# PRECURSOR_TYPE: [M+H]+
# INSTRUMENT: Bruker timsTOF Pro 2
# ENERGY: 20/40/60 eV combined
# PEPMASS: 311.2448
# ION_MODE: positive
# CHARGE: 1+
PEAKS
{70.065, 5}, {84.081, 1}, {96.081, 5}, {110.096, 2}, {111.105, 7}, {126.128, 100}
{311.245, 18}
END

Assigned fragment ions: 126.128 C8H16N+; 111.105 C7H13N+; 96.081 C6H10N+; 70.065 C4H8N+. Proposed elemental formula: C16H30N4O2. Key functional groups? amide; tertiary amine; urea; piperazine; pyrrolidine. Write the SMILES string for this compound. CCNC(=O)N1CCN(C(=O)C(C(C)C)N2CCCC2)CC1. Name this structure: N-ethyl-4-[3-methyl-2-(pyrrolidin-1-yl)butanoyl]piperazine-1-carboxamide.
